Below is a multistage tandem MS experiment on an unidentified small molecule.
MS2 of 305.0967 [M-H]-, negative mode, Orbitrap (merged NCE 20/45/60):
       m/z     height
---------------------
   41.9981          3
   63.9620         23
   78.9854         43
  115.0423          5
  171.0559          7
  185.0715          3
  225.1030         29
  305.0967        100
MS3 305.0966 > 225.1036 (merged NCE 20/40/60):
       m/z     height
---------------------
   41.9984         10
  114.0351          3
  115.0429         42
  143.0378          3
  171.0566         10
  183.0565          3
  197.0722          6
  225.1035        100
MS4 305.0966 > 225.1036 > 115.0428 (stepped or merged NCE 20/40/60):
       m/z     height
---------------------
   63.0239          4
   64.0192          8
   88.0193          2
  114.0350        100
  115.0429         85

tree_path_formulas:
C15H17N2O3S- -(CH4O2S)-> C14H13N2O- -(C6H8NO)-> C8H5N-
Formula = C15H18N2O3S
Smiles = CS(=O)(=O)C1CCCN(C(=O)c2ccc3cc[nH]c3c2)C1
